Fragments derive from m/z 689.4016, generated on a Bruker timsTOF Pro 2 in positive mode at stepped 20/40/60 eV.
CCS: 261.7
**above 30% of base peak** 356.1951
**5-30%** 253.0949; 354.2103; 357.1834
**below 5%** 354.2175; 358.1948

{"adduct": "[2M+Na]+", "neutral_mass": "333.2052", "formula": "C18H27N3O3", "groups": "amide; alcohol; urea; benzene ring; piperidine", "smiles": "CC(C)C(CO)NC(=O)NC1CCN(C(=O)c2ccccc2)CC1"}
